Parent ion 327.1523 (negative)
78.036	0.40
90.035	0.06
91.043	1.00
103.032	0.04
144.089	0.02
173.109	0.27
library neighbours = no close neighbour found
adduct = [M-H]-
formula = C19H21FN2O2
smiles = CC1(Cc2ccc(F)cc2)CCCN1Cc1cncc(C(=O)O)c1
name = 5-({2-[(4-fluorophenyl)methyl]-2-methylpyrrolidin-1-yl}methyl)pyridine-3-carboxylic acid
instrument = Bruker timsTOF Pro 2
collision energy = 60 eV
ccs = 184.6
